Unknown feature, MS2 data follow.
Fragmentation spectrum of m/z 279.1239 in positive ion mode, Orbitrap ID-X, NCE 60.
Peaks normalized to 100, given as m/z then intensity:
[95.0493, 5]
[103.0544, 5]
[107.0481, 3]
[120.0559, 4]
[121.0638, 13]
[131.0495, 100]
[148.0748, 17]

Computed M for [M+H]+: 279.1239 - 1.0073 = 278.1166
Mass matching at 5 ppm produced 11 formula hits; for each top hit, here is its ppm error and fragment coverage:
C16H14N4O -0.5 ppm, 100%
C8H16ClFN8 -1.5 ppm, 90%
C15H18O5 +4.3 ppm, 75%
C13H15FN4O2 -4.6 ppm, 100%
Rather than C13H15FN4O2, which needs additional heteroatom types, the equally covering C16H14N4O is selected (-0.5 ppm, RDBE 12).
Top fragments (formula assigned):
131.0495 C9H7O+, loss of C7H8N4
120.0559 C6H6N3+, loss of C10H9NO
103.0544 C8H7+, loss of C8H8N4O
Q: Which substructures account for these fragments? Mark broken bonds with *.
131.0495 *Cc1ccc2occc2c1
120.0559 *c1cnc2n[nH]c(*)c2c1
Note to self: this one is Cc1[nH]nc2ncc(NCc3ccc4occc4c3)cc12, C16H14N4O.
